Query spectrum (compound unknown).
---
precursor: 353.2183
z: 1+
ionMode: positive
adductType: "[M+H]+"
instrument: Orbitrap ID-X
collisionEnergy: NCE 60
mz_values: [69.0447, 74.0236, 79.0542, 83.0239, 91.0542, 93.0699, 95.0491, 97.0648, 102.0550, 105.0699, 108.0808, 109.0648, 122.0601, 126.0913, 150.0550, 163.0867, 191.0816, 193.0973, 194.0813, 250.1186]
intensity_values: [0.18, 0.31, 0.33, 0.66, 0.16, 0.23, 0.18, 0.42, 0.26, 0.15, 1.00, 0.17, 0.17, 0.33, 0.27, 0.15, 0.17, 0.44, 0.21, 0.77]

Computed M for [M+H]+: 353.2183 - 1.0073 = 352.2110
Tolerance 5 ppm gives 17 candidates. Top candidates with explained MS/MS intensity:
C17H28N4O4 -0.1 ppm, 100%
C15H30F2N4OS +0.5 ppm, 68%
C10H28N10O2S -2.0 ppm, 62%
C11H29N8O3P +2.8 ppm, 74%
C10H25FN10O3 +4.3 ppm, 74%
The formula C17H28N4O4 best accounts for the observed fragments, at -0.1 ppm and RDBE 6.
The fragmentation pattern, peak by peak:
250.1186 C12H16N3O3+, loss of C5H13NO
193.0973 C10H13N2O2+, loss of C7H16N2O2
108.0808 C7H10N+, loss of C10H19N3O4
97.0648 C6H9O+, loss of C11H20N4O3
83.0239 C3H3N2O+, loss of C14H26N2O3
Structural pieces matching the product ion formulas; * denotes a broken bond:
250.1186 *C(=O)N1CC(c2nc(C)no2)C2(CCOCC2)C1
97.0648 *CC1(*)CCOCC1
83.0239 *c1nc(C)no1
Identified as N-(3-ethoxypropyl)-4-(3-methyl-1,2,4-oxadiazol-5-yl)-8-oxa-2-azaspiro[4.5]decane-2-carboxamide (C17H28N4O4); SMILES: CCOCCCNC(=O)N1CC(c2nc(C)no2)C2(CCOCC2)C1
